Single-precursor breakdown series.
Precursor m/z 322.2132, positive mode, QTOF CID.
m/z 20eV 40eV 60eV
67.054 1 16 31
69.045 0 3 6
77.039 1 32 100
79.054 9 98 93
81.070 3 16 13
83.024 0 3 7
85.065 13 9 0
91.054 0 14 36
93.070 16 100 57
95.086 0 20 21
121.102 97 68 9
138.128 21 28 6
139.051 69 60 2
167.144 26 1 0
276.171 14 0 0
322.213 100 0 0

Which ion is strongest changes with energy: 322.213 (C17H28N3O3+) at the low end, 77.039 (C6H5+) at the high end.
Question: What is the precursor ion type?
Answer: [M+H]+
Question: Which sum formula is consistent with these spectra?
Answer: C17H27N3O3
Question: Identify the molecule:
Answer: N-{3-ethoxyspiro[3.5]nonan-1-yl}-3-(3-methyl-1,2,4-oxadiazol-5-yl)propanamide
Question: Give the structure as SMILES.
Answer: CCOC1CC(NC(=O)CCc2nc(C)no2)C12CCCCC2
